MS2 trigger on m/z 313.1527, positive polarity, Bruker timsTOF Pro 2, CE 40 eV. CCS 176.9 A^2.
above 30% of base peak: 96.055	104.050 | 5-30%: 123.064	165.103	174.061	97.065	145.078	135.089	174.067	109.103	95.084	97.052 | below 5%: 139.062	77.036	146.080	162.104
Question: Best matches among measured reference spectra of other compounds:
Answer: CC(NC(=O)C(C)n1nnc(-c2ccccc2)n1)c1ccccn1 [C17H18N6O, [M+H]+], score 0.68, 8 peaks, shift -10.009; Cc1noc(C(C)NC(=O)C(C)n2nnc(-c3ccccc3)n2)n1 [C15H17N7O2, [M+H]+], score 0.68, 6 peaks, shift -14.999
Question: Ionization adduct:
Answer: [M+H]+
Question: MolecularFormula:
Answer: C14H16N8O
Question: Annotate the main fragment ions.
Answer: 139.062 C5H7N4O+; 97.052 C3H5N4+; 96.055 C4H6N3+
Question: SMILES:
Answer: O=C(NCc1n[nH]c(C)n1)C(C)n1nnc(-c2ccccc2)n1
Question: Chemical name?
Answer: N-[(5-methyl-1H-1,2,4-triazol-3-yl)methyl]-2-(5-phenyl-2H-1,2,3,4-tetrazol-2-yl)propanamide
